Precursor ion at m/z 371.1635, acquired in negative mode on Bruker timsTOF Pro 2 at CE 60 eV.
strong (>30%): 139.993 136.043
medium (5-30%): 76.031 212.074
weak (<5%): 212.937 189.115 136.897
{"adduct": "[M+HCOO]-", "neutral_mass": "326.1664", "precursor_ion": "C17H27N2O5S-", "fragments": "212.074 C10H14NO2S-; 139.993 C6H4O2S-; 136.043 C4H10NO2S-; 76.031 C6H4-", "formula": "C16H26N2O3S", "rdbe": "5", "groups": "amide, sulfonamide, benzene ring", "smiles": "CCN(CC)S(=O)(=O)c1ccc(C(=O)NC(C)(C)CC)cc1"}
